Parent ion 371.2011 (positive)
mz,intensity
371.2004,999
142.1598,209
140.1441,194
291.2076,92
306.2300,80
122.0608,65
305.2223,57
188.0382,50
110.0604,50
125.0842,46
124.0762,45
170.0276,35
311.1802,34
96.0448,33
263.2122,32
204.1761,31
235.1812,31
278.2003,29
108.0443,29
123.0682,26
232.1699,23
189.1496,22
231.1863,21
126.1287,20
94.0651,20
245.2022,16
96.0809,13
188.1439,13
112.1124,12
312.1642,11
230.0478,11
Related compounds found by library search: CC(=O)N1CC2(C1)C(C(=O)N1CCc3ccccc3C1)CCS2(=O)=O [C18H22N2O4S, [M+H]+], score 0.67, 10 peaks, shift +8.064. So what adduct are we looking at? [M+H]+. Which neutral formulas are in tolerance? C20H32Cl2N2 (-1.2 ppm), C18H27F5O2 (+1.9 ppm), C18H30N2O4S (+3.2 ppm), C14H30N2O9 (-3.5 ppm), C16H32FO6P (+4.8 ppm); 59 CHNOPSFCl formulas within 10 ppm. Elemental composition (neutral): C18H30N2O4S. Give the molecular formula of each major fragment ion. 291.2076 C17H27N2O2+; 142.1598 C9H20N+; 140.1441 C9H18N+. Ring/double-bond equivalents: 5. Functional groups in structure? amide; sulfone; piperidine. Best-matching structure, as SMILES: CC(=O)N1CC2(C1)C(C(=O)N1CC(C)(C)CC(C)(C)C1)CCS2(=O)=O. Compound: 2-acetyl-8-(3,3,5,5-tetramethylpiperidine-1-carbonyl)-5lambda6-thia-2-azaspiro[3.4]octane-5,5-dione. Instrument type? Bruker timsTOF Pro 2. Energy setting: 20/40/60 eV combined. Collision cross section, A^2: 215.0.
